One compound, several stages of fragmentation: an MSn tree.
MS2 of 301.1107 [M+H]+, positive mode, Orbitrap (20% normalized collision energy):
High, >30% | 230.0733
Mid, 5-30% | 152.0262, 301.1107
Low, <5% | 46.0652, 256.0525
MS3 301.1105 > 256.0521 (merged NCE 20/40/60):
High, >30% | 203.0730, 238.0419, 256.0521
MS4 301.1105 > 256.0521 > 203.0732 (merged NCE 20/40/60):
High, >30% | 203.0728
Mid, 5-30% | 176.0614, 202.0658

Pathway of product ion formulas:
C17H18ClN2O+ -(C2H7N)-> C15H11ClNO+
Give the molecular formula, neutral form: C17H17ClN2O. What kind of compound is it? Benzoxazines. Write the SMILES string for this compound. CCN=C1Nc2ccc(Cl)cc2C(C)(c2ccccc2)O1.
